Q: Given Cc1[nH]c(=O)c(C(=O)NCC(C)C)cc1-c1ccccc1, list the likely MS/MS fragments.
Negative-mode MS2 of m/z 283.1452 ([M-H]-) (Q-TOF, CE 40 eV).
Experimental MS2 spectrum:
82.0292 = 3%, 141.0709 = 4%, 142.0661 = 15%, 143.0502 = 3%, 168.0453 = 8%, 182.0610 = 3%, 184.0765 = 100%, 283.1453 = 9%
Collision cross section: 176.4
